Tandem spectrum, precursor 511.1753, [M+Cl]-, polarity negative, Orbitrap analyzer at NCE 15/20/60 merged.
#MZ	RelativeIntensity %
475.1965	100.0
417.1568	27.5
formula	C26H28N4O5
fragments	475.1965 C26H27N4O5-, 417.1568 C23H21N4O4-
name	6-(3,4-dimethoxyphenyl)-3-(4-methoxyphenyl)-N-(3-methoxypropyl)-2H-pyrazolo[3,4-b]pyridine-4-carboxamide
smiles	COCCCNC(=O)c1cc(-c2ccc(OC)c(OC)c2)nc2n[nH]c(-c3ccc(OC)cc3)c12
